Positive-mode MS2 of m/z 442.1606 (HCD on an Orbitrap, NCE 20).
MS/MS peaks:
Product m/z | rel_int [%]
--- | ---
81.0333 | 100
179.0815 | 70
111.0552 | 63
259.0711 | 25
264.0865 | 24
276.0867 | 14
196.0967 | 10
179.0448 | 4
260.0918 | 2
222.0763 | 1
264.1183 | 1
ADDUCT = [M+H]+
FORMULA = C22H23N3O7
SMILES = COc1cc(NC(=O)C2C3C=CC4(CN(c5cc(C)on5)C(=O)C24)O3)cc(OC)c1OC
